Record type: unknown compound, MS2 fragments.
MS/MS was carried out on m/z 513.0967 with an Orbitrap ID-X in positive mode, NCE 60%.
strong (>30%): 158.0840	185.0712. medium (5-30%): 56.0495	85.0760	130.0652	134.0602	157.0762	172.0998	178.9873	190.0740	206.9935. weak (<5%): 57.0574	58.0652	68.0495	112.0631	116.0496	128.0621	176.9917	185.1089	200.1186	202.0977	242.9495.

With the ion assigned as [M+H]+, the free molecule has mass 513.0967 - 1.0073 = 512.0894.
Tolerance 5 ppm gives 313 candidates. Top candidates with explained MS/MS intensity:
C20H17ClN10O3S 0.0 ppm, 100%
C20H22ClF5N4S2 -0.1 ppm, 100%
C14H16ClF3N10O6 -0.1 ppm, 100%
C17H20N8O7S2 -0.4 ppm, 100%
C22H20ClF3N4O3S -0.5 ppm, 100%
Same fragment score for C22H20ClF3N4O3S and C17H20N8O7S2; reported formula C22H20ClF3N4O3S (error -0.5 ppm, RDBE 13).
Here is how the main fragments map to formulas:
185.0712 C11H9N2O+, loss of C11H12ClF3N2O2S
158.0840 C10H10N2+, loss of C12H11ClF3N2O3S
157.0762 C10H9N2+, loss of C12H12ClF3N2O3S
85.0760 C4H9N2+, loss of C18H12ClF3N2O3S
56.0495 C3H6N+, loss of C19H15ClF3N3O3S
Cleavage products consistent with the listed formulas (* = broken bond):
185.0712 *C(=O)c1ccc(-n2nccc2C)cc1
158.0840 *c1ccc(-n2nccc2C)cc1
157.0762 *c1ccc(-n2nccc2C)cc1
85.0760 *N1CCN(*)CC1
These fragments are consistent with Smurf1-IN-A01, C22H20ClF3N4O3S (Cc1ccnn1-c1ccc(C(=O)N2CCN(S(=O)(=O)c3ccc(Cl)c(C(F)(F)F)c3)CC2)cc1).
